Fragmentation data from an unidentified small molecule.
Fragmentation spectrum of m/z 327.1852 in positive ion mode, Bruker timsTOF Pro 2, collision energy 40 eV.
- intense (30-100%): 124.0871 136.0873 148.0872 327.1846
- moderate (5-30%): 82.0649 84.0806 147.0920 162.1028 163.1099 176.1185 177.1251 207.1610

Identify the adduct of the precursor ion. [M+H]+. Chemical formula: C15H26N4O2S. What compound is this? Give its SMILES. CCCCS(=O)(=O)N1CCC(CNc2ncc(C)c(C)n2)C1.
